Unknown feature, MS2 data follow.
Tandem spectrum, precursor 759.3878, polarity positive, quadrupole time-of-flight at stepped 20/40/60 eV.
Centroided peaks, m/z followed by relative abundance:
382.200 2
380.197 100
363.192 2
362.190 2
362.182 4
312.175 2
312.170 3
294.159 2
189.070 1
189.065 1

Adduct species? [2M+H]+
Best-fit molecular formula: C22H25N3O3
Structural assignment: O=C(Nc1cc(C(=O)N2CCC(c3ccccc3)C(CO)C2)ccn1)C1CC1
What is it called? N-{4-[(3R,4R)-3-(hydroxymethyl)-4-phenylpiperidine-1-carbonyl]pyridin-2-yl}cyclopropanecarboxamide
